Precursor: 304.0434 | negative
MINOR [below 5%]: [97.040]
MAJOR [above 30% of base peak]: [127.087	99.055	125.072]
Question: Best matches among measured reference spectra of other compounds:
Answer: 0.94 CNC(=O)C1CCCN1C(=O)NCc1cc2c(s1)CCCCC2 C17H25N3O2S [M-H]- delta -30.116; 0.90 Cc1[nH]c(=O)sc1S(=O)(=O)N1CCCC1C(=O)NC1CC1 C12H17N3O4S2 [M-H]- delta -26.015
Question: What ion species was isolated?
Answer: [M-H]-
Question: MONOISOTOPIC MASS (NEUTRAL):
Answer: 305.0504
Question: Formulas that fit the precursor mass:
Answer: C8H15ClF2N3O3P (-0.3 ppm), C10H15N3O4S2 (+0.9 ppm), C12H10F3NO5 (-1.4 ppm), C12H16ClNO4S (+6.0 ppm), C14H11NO7 (-9.4 ppm); 63 CHNOPSFCl formulas within 10 ppm
Question: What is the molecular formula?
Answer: C10H15N3O4S2
Question: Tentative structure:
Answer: CNC(=O)C1CCCN1S(=O)(=O)c1sc(=O)[nH]c1C
Question: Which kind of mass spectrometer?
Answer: Bruker timsTOF Pro 2
Question: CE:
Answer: 60 eV
Question: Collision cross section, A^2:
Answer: 162.6
